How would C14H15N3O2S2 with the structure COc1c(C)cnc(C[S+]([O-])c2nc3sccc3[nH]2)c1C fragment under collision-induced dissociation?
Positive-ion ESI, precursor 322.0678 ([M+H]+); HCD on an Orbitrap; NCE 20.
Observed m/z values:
> 30 %: 151.0992 [C9H13NO+]	168.1021	198.0585 [C9H12NO2S+] | 5–30 %: 136.0759 [C8H10NO+] | ≤ 5 %: 180.0481 [C9H10NOS+]
